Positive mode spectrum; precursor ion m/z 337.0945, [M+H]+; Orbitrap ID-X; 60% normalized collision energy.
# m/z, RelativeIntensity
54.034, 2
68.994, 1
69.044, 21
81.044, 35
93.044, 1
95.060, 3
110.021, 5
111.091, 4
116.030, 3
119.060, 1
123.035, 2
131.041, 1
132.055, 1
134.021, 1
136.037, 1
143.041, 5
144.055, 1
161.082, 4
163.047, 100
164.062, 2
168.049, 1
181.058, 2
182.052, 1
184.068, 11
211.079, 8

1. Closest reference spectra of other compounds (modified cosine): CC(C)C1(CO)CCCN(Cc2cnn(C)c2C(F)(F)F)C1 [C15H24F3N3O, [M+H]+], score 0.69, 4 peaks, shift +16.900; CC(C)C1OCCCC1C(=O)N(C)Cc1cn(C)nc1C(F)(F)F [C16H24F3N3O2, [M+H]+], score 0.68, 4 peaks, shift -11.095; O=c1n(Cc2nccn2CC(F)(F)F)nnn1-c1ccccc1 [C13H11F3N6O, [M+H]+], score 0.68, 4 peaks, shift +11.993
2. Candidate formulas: C13H21Cl2F3O2 (+0.5 ppm), C12H15F3N4O2S (+1.3 ppm), C14H21FO4S2 (+2.1 ppm), C17H18ClFN2S (+2.7 ppm), C17H12F4N2O (-4.0 ppm); 45 CHNOPSFCl formulas within 5 ppm
3. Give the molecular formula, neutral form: C12H15F3N4O2S
4. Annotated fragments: 163.047 C6H6F3N2+; 81.044 C4H5N2+; 69.044 C3H5N2+
5. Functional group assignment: sulfone; imidazole; pyrazole; trifluoromethyl
6. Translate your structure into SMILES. CC(C)n1ccnc1S(=O)(=O)Cc1cc(C(F)(F)F)nn1C
7. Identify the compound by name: 1-methyl-5-({[1-(propan-2-yl)-1H-imidazol-2-yl]sulfonyl}methyl)-3-(trifluoromethyl)-1H-pyrazole
